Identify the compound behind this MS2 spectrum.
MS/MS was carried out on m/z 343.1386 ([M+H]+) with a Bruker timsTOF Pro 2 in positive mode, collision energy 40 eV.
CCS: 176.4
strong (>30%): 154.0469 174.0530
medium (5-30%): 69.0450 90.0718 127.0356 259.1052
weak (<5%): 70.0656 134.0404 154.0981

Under [M+H]+, neutral M equals 343.1386 - 1.0073 = 342.1313 Da.
Formula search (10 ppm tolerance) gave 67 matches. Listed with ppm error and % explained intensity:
C8H17F3N10S +0.8 ppm, 99%
C16H21F2N2O2P +1.3 ppm, 100%
C10H23FN6O2S2 +1.5 ppm, 99%
C15H17F3N4O2 +2.8 ppm, 100%
Candidate C15H17F3N4O2 preferred (+2.8 ppm, RDBE 8); candidates such as C16H21F2N2O2P achieve the same coverage only with more heteroatom kinds.
Candidate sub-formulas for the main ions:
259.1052 C12H14F3N2O+, loss of C3H4N2O
174.0530 C8H7F3N+, loss of C7H11N3O2
127.0356 C7H5F2+, loss of C8H13FN4O2
69.0450 C3H5N2+, loss of C12H13F3N2O2
Result: 2-{ethyl[(3-methyl-1,2,4-oxadiazol-5-yl)methyl]amino}-N-[2-(trifluoromethyl)phenyl]acetamide | C15H17F3N4O2 | CCN(CC(=O)Nc1ccccc1C(F)(F)F)Cc1nc(C)no1
